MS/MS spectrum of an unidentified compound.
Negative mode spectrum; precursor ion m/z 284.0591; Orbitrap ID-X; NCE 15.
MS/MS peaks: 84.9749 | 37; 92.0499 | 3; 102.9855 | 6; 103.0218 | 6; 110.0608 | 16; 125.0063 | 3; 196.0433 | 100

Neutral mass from [M-H]-: 284.0591 + 1.0073 = 285.0664 Da.
5 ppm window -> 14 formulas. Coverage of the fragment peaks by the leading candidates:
C7H16ClN5O3S +0.5 ppm, 100%
C13H8FN5O2 +0.6 ppm, 70%
C10H17F2NO2S2 -1.8 ppm, 42%
C12H15NO5S -2.5 ppm, 100%
C10H9F2N5O3 -3.4 ppm, 70%
Fragment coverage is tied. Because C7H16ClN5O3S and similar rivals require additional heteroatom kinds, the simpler C12H15NO5S is chosen (-2.5 ppm; RDBE 6).
Main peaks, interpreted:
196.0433 C9H10NO2S-, loss of C3H4O3
110.0608 C6H8NO-, loss of C6H6O4S
103.0218 C4H7OS-, loss of C8H7NO4
102.9855 C3H3O2S-, loss of C9H11NO3
84.9749 C3HOS-, loss of C9H13NO4
Portions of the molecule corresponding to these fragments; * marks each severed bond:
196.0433 *C1=C(C2CCCO2)SC2C(*)C(=O)N12
Assign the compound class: Carboxylic acids and derivatives / Amino acids, peptides, and analogues
Solution: faropenem (C12H15NO5S), SMILES CC(O)C1C(=O)N2C(C(=O)O)=C(C3CCCO3)SC12.
